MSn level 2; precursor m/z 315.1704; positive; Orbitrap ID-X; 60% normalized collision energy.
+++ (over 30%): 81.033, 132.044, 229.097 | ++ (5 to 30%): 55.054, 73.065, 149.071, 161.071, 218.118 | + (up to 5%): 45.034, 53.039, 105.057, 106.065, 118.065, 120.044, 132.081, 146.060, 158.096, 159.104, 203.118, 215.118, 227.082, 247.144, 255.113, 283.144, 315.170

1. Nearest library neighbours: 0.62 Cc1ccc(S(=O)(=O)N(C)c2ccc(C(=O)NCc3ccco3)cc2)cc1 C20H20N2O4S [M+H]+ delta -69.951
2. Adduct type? [M+H]+
3. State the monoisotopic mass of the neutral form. 314.1630
4. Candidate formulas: C18H22N2O3 (+0.3 ppm), C13H22F4N2O2 (+4.4 ppm), C15H29ClF2S (-4.9 ppm); 17 CHNOPSFCl formulas within 5 ppm
5. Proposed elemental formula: C18H22N2O3
6. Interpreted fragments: 229.097 C13H13N2O2+, 218.118 C13H16NO2+, 161.071 C9H9N2O+, 149.071 C8H9N2O+, 132.044 C8H6NO+, 81.033 C5H5O+, 73.065 C4H9O+, 55.054 C4H7+
7. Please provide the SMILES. COC1CCN(c2ccc(C(=O)NCc3ccco3)cc2)CC1
